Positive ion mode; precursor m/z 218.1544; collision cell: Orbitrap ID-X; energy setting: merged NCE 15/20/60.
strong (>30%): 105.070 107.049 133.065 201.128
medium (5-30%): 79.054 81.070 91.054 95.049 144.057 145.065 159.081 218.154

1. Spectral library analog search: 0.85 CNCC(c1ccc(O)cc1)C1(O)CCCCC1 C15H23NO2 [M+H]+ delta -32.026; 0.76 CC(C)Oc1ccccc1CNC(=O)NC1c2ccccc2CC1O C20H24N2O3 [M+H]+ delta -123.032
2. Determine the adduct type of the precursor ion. [M+H-H2O]+
3. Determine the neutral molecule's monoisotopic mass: 235.1572
4. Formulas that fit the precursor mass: C7H21N7S (-1.0 ppm), C14H21NO2 (+2.0 ppm), C11H22FNO3 (-2.9 ppm)
5. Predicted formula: C14H21NO2
6. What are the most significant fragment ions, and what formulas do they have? 201.128 C14H17O+, 159.081 C11H11O+, 145.065 C10H9O+, 133.065 C9H9O+, 107.049 C7H7O+, 105.070 C8H9+, 81.070 C6H9+, 79.054 C6H7+
7. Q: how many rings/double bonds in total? 5
8. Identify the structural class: Organooxygen compounds / Alcohols and polyols
9. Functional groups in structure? phenol, alcohol, primary amine, benzene ring
10. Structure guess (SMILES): NCC(c1ccc(O)cc1)C1(O)CCCCC1
